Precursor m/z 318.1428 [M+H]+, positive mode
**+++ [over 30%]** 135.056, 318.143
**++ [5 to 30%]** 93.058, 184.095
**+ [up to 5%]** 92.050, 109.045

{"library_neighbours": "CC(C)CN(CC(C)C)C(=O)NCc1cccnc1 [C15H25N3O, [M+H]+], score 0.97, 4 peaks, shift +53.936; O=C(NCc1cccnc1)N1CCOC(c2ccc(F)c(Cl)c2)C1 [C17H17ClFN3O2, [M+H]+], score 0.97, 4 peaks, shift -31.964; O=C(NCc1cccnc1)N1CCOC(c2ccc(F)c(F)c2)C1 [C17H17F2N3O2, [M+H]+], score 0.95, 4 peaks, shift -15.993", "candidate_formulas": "C14H18F3N3O2 (+1.3 ppm), C9H16FN9O3 (-1.5 ppm), C11H20ClN7O2 (-3.7 ppm), C11H22F3N3O2S (-9.3 ppm); 38 CHNOPSFCl formulas within 10 ppm", "formula": "C14H18F3N3O2", "fragments": "184.095 C7H13F3NO+, 93.058 C6H7N+", "groups": "alcohol, urea, pyridine, piperidine, trifluoromethyl", "name": "N-[(pyridin-3-yl)methyl]-4-(2,2,2-trifluoro-1-hydroxyethyl)piperidine-1-carboxamide", "smiles": "OC(C1CCN(C(=O)NCc2cccnc2)CC1)C(F)(F)F", "instrument": "Bruker timsTOF Pro 2", "collision_energy": "20/40/60 eV combined", "ccs": "176.3"}
